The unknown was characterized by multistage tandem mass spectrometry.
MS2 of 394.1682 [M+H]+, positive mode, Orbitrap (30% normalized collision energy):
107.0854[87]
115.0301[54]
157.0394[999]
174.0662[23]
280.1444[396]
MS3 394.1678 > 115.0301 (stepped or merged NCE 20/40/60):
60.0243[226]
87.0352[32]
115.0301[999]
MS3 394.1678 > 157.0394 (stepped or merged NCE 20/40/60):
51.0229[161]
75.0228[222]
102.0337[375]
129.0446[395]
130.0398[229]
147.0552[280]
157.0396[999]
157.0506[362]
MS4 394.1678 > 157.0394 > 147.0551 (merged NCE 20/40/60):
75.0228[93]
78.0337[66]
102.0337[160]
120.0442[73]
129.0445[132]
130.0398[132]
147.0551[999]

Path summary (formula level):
C21H21FN5O2+ -(C17H17N3O)-> C4H4FN2O+
C21H21FN5O2+ -(C12H16FN3O)-> C9H5N2O+
1. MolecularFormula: C21H20FN5O2
2. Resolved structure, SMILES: C(Oc1ncc(F)cn1)C12CCCC1CN(C(=O)c1ccc3nccnc3c1)C2
